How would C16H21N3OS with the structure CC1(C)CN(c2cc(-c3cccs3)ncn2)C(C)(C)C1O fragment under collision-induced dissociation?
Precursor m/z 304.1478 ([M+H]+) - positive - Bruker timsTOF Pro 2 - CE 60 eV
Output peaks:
109.011 136
110.006 451
123.014 209
134.006 999
136.022 146
144.057 307
150.025 906
162.025 110
163.033 226
176.029 579
177.035 314
178.044 330
189.049 141
190.044 787
216.060 114
232.091 124
